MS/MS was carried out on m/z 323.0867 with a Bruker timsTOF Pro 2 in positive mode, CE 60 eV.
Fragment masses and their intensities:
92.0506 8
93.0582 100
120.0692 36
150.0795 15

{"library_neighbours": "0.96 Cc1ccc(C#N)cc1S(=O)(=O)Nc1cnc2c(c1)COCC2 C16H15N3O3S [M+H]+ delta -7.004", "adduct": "[M+H]+", "formula": "C15H15FN2O3S", "smiles": "Cc1ccc(F)cc1S(=O)(=O)Nc1cnc2c(c1)COCC2"}
